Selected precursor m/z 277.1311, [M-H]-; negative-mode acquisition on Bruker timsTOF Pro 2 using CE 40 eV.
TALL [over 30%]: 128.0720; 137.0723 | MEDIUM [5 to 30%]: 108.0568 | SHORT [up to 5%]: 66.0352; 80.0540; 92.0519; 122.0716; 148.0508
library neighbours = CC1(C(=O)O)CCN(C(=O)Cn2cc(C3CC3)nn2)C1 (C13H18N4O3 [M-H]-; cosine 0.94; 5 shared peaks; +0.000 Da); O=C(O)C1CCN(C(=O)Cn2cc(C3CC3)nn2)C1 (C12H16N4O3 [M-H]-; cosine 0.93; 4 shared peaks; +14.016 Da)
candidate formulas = C13H18N4O3 (+1.7 ppm), C10H19FN4O4 (-2.4 ppm), C12H23ClN2O3 (-4.8 ppm), C13H18F4N2 (-8.0 ppm); 12 CHNOPSFCl formulas within 10 ppm
formula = C13H18N4O3
fragments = 128.0720 C6H10NO2-; 122.0716 C6H8N3-; 108.0568 C5H6N3-
smiles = O=C(O)C1CCCN(C(=O)Cn2cc(C3CC3)nn2)C1
